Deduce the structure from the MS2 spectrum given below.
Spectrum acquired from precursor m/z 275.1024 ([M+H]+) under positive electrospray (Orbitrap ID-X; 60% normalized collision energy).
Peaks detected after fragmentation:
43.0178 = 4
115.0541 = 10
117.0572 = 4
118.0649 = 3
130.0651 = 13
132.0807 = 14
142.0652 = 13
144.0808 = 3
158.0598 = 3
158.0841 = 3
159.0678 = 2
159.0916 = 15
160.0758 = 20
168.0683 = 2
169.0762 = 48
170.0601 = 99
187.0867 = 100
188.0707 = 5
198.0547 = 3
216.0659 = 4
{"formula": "C14H14N2O4", "smiles": "CC(=O)NC(Cc1c[nH]c2ccccc(=O)c12)C(=O)O"}
